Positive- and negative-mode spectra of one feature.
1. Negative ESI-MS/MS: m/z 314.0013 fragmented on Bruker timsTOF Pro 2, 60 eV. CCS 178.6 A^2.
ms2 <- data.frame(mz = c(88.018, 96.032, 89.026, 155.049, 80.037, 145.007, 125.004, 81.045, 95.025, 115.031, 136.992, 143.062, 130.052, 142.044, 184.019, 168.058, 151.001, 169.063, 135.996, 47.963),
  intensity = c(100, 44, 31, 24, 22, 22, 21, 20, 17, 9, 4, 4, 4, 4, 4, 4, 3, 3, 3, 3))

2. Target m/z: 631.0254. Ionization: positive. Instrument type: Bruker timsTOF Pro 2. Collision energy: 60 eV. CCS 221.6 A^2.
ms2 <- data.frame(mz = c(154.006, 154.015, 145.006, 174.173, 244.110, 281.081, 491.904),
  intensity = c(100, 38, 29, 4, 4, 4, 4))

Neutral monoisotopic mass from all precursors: 315.0086 from 314.0013 as [M-H]-, 315.0091 from 631.0254 as [2M+H]+.
Question: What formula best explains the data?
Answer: C11H10ClN3O4S
Question: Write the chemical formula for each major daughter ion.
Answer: from the [2M+H]+ precursor, 154.006 C7H5ClNO+, 145.006 C4H5N2O2S+
Question: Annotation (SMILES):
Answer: Cn1cnc(S(=O)(=O)Nc2ccc(C(=O)O)c(Cl)c2)c1
